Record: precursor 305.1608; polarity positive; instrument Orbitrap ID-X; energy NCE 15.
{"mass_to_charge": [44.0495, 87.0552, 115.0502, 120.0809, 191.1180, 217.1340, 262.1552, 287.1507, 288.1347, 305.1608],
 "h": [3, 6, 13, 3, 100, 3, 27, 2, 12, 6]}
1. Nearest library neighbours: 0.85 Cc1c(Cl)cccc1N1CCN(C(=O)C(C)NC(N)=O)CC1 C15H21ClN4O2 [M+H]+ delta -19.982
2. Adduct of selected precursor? [M+H]+
3. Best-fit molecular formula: C15H20N4O3
4. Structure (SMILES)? Cc1ccc(N2CCC(NC(=O)C(C)NC(N)=O)C2=O)cc1
